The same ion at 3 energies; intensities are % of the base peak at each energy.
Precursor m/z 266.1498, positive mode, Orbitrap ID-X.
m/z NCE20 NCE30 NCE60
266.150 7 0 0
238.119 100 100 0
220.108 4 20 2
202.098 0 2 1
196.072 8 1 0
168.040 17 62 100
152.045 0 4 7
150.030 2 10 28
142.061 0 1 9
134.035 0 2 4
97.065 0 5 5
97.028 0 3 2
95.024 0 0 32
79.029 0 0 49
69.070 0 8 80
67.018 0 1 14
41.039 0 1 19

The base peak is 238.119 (C11H16N3O3+) when the collision energy is low and 168.040 (C6H6N3O3+) when it is high.
Question: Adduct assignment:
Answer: [M+H]+
Question: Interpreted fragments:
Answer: 238.119 C11H16N3O3+, 220.108 C11H14N3O2+, 168.040 C6H6N3O3+, 150.030 C6H4N3O2+, 95.024 C4H3N2O+, 79.029 C4H3N2+, 69.070 C5H9+, 67.018 C4H3O+
Question: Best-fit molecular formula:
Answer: C13H19N3O3
Question: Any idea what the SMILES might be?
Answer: CCOC(=O)c1[nH]nc(NC(=O)C(C)C2CC2)c1C
